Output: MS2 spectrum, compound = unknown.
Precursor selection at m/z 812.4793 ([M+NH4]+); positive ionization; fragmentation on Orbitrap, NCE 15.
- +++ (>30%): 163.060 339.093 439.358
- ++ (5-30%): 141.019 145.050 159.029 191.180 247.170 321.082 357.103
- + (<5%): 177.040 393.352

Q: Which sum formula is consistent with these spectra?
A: C42H66O14
Q: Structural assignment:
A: CC1(C)CCC2(C(=O)O)CCC3(C)C(=CCC4C5(C)CCC(OC6OC(C(=O)O)C(O)C(OC7OC(CO)C(O)C(O)C7O)C6O)C(C)(C)C5CCC43C)C2C1
Q: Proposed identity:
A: Calenduloside G
